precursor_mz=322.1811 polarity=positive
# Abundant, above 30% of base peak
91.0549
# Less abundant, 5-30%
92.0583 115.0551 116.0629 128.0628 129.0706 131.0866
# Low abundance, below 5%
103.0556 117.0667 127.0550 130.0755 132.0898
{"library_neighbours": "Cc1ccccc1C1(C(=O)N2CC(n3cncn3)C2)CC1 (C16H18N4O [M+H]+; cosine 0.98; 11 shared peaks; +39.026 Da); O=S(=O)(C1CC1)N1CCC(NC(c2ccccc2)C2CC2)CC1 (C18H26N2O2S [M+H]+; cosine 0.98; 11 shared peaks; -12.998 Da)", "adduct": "[M+H]+", "formula": "C21H23NO2", "diagnostic_ions": "91.0549 = benzyl/tropylium", "rdbe": "11", "groups": "amide, alcohol, benzene ring", "smiles": "c12ccccc1CC(O)(C(=O)NC1CC(c3ccccc3)C1)CC2", "instrument": "Bruker timsTOF Pro 2", "collision_energy": "60 eV", "ccs": "181.1"}
